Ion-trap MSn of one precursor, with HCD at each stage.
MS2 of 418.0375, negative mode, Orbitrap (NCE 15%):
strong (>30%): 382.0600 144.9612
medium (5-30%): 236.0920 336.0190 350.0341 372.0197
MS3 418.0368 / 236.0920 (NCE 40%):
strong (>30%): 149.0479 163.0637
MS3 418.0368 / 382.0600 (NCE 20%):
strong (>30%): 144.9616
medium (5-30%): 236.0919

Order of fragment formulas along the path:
C18H19Cl3NO4-, minus C6H5Cl3 gives C12H14NO4-
C18H19Cl3NO4-, minus ClH gives C18H18Cl2NO4-
What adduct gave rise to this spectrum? [M+Cl]-
Candidate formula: C18H19Cl2NO4
Please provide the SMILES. CCOC(=O)C1=C(C)NC(C)=C(C(=O)OC)C1c1cccc(Cl)c1Cl
So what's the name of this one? felodipine
